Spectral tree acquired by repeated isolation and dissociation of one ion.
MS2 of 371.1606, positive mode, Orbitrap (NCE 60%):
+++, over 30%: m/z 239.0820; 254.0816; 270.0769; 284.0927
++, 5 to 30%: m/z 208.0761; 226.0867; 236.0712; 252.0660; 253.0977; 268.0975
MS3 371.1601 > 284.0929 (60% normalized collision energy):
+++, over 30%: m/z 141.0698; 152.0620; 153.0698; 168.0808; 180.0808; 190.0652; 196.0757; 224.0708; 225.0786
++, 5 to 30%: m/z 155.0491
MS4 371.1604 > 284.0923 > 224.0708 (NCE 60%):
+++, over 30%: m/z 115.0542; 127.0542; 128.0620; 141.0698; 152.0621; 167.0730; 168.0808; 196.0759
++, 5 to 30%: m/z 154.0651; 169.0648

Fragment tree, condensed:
C20H23N2O5+ -(C4H9NO)-> C16H14NO4+ -(C2H4O2)-> C14H10NO2+
Precursor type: [M+H]+
What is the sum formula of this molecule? C20H22N2O5
Which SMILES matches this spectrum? COC(=O)c1c(C)nc(C)c(C(=O)OCC(C)C)c1-c1ccccc1N=O
Proper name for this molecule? Dehydronitrosonisoldipine
